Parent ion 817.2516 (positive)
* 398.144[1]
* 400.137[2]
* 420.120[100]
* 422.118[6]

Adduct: [2M+Na]+
Formula: C20H20ClN5O2
Instrument: Bruker timsTOF Pro 2
Collision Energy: stepped 20/40/60 eV
Ccs: 279.2
